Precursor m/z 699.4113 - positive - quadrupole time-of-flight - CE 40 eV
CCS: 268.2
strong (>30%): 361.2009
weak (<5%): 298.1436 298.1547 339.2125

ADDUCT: [2M+Na]+
NEUTRAL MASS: 338.2107
FORMULA: C20H26N4O
